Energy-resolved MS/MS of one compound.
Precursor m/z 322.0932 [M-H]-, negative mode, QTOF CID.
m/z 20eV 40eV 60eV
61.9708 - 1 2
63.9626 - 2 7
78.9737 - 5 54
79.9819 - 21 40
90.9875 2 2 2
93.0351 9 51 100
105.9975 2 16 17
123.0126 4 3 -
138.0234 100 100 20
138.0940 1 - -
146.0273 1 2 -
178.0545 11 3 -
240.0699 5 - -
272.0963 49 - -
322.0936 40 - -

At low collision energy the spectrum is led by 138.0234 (C3H8NO3S-); at high energy, 93.0351 (C6H5O-) takes over.
Q: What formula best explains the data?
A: C13H19F2NO4S
Q: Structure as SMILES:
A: CCC(NS(=O)(=O)CCOC)c1ccccc1OC(F)F
Q: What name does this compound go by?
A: N-{1-[2-(difluoromethoxy)phenyl]propyl}-2-methoxyethane-1-sulfonamide
